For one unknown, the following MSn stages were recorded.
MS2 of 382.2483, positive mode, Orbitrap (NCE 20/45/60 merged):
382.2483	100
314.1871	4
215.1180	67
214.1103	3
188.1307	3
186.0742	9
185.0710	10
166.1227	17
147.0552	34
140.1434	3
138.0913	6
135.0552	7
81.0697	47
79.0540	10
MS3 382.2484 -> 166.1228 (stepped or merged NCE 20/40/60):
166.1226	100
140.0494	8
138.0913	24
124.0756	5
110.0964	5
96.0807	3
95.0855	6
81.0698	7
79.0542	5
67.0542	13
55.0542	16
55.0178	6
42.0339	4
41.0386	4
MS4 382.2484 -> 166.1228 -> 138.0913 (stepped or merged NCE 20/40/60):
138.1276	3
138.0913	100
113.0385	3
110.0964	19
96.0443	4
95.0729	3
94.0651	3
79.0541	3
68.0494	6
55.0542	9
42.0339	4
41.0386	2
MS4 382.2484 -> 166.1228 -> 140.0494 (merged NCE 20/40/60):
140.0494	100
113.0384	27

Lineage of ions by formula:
C23H32N3O2+ -(C13H16N2O)-> C10H16NO+ -(C2H4)-> C8H12NO+
C23H32N3O2+ -(C13H16N2O)-> C10H16NO+ -(H10O)-> C10H6N+
Question: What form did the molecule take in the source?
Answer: [M+H]+
Question: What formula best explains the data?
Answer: C23H31N3O2
Question: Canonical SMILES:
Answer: CC1(C2CC2)CCN(C(=O)C(=O)Nc2ccc(N3CC4CCC3C4)cc2)CC1
